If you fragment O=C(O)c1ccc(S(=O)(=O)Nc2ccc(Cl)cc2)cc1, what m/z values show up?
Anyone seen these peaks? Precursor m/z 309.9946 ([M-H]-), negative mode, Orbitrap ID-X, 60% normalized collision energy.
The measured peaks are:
mz           rel. int.    Ion
93.0339      55.5         C6H5O-
125.0030     51.4
126.0108     54.3         C6H5ClN-
137.0245     2.7
139.9929     7.0
166.0654     5.4
200.0266     4.1
202.0419     100.0
